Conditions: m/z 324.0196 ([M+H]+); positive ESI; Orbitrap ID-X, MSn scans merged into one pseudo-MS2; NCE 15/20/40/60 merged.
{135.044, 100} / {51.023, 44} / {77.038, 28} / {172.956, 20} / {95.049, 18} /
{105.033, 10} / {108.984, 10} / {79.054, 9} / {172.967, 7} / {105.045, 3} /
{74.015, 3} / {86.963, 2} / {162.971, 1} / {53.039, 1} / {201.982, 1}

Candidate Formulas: C11H12ClF2N3S2 (-1.9 ppm), C15H11Cl2NO3 (+2.2 ppm), C6H16Cl2N5O2PS (-5.0 ppm); 45 CHNOPSFCl formulas within 5 ppm
Formula: C15H11Cl2NO3
Precursor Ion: C15H12Cl2NO3+
Class: Benzene and substituted derivatives / Benzoic acids and derivatives
Groups: amide; benzene ring; aryl chloride
Name: Alda-1
Smiles: O=C(NCc1ccc2c(c1)OCO2)c1c(Cl)cccc1Cl
